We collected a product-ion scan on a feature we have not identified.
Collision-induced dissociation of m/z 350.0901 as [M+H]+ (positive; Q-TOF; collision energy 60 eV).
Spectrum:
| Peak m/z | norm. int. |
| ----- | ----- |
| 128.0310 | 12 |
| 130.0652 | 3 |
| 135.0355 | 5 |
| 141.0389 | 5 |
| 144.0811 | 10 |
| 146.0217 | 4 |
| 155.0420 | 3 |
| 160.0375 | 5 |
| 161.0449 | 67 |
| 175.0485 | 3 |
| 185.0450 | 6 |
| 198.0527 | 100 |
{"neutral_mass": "349.0820", "precursor_ion": "C12H15F3N5O2S+", "fragments": "160.0375 C7H5F3N+; 146.0217 C6H3F3N+; 128.0310 C6H4F2N+", "formula": "C12H14F3N5O2S", "rdbe": "7", "groups": "pyridine; trifluoromethyl", "smiles": "CS(=O)(=O)C(C)(C)c1nnn(Cc2ncccc2C(F)(F)F)n1"}
